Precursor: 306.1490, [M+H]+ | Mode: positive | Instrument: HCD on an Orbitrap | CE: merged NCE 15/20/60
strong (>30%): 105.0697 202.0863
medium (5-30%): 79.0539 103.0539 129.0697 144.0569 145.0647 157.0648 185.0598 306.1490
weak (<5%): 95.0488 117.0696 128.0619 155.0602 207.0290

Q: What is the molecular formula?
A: C20H19NO2
Q: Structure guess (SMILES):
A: c12ccccc1c(OCC(=O)NC(C)c1ccccc1)ccc2
